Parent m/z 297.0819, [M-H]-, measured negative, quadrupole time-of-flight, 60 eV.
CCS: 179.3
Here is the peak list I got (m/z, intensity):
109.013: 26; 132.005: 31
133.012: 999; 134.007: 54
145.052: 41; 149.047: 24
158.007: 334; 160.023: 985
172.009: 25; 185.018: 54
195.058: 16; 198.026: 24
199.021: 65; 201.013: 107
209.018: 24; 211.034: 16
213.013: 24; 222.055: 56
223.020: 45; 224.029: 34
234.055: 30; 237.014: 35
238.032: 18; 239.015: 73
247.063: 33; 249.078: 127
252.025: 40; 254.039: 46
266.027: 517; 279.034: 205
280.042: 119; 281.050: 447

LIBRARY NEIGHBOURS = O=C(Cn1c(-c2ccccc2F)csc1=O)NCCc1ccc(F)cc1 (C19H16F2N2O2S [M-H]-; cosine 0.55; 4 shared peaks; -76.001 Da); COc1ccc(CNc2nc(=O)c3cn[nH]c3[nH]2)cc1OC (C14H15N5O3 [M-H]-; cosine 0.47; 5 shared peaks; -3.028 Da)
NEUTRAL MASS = 298.0888
FORMULA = C15H14N4OS
FRAGMENTS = 281.050 C14H9N4OS-, 266.027 C13H6N4OS-, 254.039 C13H8N3OS-, 252.025 C13H6N3OS-, 249.078 C14H9N4O-, 145.052 C7H5N4-, 133.012 C8H5S-, 132.005 C8H4S-
RDBE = 11
SMILES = CSc1ccc(C=Cc2nc3c(cnn3C)c(=O)[nH]2)cc1
